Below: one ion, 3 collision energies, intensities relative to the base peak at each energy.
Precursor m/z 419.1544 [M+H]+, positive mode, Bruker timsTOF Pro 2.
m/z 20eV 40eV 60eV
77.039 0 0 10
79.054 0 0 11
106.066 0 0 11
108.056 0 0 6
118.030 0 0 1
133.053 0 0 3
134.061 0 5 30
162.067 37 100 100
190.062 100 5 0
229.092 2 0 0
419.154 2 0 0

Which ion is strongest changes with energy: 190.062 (C9H8N3O2+) at the low end, 162.067 (C8H8N3O+) at the high end.
Formula: C23H22N4O2S
Smiles: Cc1ccc(Sc2ccc(NC(=O)Cc3c(C)[nH]c4ccnn4c3=O)cc2)c(C)c1
